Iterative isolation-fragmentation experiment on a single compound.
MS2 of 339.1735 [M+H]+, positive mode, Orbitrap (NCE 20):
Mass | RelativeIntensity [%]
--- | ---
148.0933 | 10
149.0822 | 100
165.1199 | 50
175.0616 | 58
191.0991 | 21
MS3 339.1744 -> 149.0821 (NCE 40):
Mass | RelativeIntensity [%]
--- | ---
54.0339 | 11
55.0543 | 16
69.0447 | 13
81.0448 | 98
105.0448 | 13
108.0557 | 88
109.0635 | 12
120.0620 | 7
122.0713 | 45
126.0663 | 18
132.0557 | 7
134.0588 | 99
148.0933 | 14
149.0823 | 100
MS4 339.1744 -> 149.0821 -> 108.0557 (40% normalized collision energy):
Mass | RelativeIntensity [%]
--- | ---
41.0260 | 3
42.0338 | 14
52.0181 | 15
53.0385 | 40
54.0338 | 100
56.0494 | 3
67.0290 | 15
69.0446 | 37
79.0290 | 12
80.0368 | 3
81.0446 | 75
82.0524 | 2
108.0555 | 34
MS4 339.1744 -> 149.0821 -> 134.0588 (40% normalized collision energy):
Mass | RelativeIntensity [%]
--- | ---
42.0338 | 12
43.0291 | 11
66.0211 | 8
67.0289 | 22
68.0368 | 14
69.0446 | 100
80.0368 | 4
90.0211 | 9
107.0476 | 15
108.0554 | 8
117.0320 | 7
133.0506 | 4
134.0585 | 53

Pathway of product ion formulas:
C15H21F2N6O+ -(C8H12F2N2O)-> C7H9N4+ -(C2H3N)-> C5H6N3+
C15H21F2N6O+ -(C8H12F2N2O)-> C7H9N4+ -(CH3)-> C6H6N4+
1. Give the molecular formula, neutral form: C15H20F2N6O
2. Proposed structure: Cc1cc2nccc(NC(=O)NC3CCN(CC(F)F)CC3)n2n1
